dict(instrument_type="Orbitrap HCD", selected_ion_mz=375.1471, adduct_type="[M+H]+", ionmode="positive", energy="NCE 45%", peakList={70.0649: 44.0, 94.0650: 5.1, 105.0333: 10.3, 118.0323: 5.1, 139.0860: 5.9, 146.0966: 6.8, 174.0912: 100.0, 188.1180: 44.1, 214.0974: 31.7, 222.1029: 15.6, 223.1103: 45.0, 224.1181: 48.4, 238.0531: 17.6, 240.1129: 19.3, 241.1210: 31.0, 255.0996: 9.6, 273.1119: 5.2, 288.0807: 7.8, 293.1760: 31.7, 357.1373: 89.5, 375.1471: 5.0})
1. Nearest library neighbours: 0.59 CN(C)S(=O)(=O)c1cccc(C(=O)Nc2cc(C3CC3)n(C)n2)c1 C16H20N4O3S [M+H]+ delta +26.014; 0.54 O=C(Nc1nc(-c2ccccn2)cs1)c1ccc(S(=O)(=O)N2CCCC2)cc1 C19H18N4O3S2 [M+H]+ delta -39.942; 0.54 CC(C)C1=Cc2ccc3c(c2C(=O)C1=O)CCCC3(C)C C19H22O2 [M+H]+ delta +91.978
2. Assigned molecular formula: C18H22N4O3S
3. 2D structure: Cc1c(NC(=O)c2ccc(S(=O)(=O)N3CCCC3)cc2)n[nH]c1C1CC1
